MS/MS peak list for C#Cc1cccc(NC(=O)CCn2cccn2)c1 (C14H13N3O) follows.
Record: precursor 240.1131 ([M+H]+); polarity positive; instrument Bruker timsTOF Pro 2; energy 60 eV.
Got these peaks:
medium (5 to 30%) at m/z 118.065; 74.015; 116.048; 77.039; 102.048; 81.045.
strong (over 30%) at m/z 91.054; 75.023; 101.039; 117.059; 89.038; 69.045.
